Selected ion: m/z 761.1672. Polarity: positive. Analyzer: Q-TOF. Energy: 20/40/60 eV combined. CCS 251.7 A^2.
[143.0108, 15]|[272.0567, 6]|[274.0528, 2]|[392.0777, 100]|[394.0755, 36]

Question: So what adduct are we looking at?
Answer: [2M+Na]+
Question: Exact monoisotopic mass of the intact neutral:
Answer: 369.0880
Question: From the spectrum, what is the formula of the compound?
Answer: C19H16ClN3O3
